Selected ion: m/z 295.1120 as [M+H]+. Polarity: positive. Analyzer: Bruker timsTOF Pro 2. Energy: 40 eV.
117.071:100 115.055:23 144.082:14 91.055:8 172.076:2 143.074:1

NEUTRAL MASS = 294.1038
CANDIDATE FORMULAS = C14H16ClFN4 (-0.1 ppm), C14H18N2O3S (+3.1 ppm), C13H23ClO3S (-3.1 ppm), C8H18ClF3N4O2 (-7.9 ppm), C6H17ClF2N6O3 (+9.7 ppm); 38 CHNOPSFCl formulas within 10 ppm
FORMULA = C14H18N2O3S
PRECURSOR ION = C14H19N2O3S+
FRAGMENTS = 144.082 C10H10N+, 91.055 C7H7+
SMILES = CCCS(=O)(=O)NCc1coc(-c2ccc(C)cc2)n1
